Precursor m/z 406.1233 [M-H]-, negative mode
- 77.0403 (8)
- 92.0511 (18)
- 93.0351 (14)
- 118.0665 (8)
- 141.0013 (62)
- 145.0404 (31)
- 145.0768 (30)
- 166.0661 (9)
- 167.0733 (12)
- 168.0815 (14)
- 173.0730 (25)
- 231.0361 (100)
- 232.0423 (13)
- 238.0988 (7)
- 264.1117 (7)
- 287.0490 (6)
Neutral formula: C22H21N3O3S
Identify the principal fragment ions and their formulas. 231.0361 C12H9NO2S-, 173.0730 C10H9N2O-, 145.0768 C9H9N2-, 145.0404 C8H5N2O-, 141.0013 C6H5O2S-
Write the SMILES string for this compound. O=C(c1cccc(NS(=O)(=O)c2ccccc2)c1)N1CCCC1c1cccnc1
Compound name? N-{3-[2-(pyridin-3-yl)pyrrolidine-1-carbonyl]phenyl}benzenesulfonamide
Which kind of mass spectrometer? Bruker timsTOF Pro 2
Which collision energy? 60 eV
CCS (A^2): 193.9
